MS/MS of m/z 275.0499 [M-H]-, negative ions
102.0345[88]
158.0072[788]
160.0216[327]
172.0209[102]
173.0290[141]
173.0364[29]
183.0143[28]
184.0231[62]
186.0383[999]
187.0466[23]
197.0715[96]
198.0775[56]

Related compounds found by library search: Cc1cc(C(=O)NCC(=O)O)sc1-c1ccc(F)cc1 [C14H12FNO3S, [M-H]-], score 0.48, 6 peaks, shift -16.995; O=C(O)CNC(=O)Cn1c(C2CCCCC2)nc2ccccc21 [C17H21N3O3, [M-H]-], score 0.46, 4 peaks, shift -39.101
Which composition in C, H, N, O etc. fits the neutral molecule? C13H12N2O3S
Inferred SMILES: CC(NC(=O)c1ccc(-c2cccnc2)s1)C(=O)O
Instrument: Bruker timsTOF Pro 2
Collision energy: 60 eV
Collision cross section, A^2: 169.6
